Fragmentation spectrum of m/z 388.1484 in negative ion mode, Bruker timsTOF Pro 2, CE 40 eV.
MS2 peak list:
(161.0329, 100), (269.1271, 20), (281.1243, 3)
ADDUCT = [M+HCOO]-
FRAGMENTS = 269.1271 C14H16F3N2-; 161.0329 C6H4F3N2-
FORMULA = C16H20F3N3O2
GROUPS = amide, pyridine, piperidine, trifluoromethyl
SMILES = NC(=O)C1CCOC1C1CCN(c2ccnc(C(F)(F)F)c2)CC1
